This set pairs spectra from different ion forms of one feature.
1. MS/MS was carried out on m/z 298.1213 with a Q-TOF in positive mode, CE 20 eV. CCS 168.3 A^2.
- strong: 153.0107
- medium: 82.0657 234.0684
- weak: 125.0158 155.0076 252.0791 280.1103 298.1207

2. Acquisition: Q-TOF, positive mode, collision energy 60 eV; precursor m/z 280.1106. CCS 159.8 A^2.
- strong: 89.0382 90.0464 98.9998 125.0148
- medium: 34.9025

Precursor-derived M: 297.1140 from 298.1213 as [M+H]+, 297.1139 from 280.1106 as [M+H-H2O]+.
1. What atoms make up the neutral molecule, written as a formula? C15H20ClNO3
2. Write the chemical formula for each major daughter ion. from the [M+H-H2O]+ precursor, 125.0148 C7H6Cl+, 90.0464 C7H6+, 89.0382 C7H5+
3. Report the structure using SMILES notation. CCOC1CC(O)(CNC(=O)c2cccc(C)c2Cl)C1
4. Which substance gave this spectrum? 2-chloro-N-[(3-ethoxy-1-hydroxycyclobutyl)methyl]-3-methylbenzamide
